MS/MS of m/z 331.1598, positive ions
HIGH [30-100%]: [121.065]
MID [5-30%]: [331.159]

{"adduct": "[M+H]+", "candidate_formulas": "C18H28Cl2O (+2.4 ppm), C9H24ClFN8S (+2.4 ppm), C17H22N4OS (+3.3 ppm), C13H22N4O6 (-4.3 ppm); 45 CHNOPSFCl formulas within 10 ppm", "formula": "C17H22N4OS", "smiles": "COc1ccc(CN2CCN(c3nnc(C4CC4)s3)CC2)cc1", "name": "1-(5-cyclopropyl-1,3,4-thiadiazol-2-yl)-4-[(4-methoxyphenyl)methyl]piperazine", "instrument": "Bruker timsTOF Pro 2", "collision_energy": "20 eV", "ccs": "185.0"}
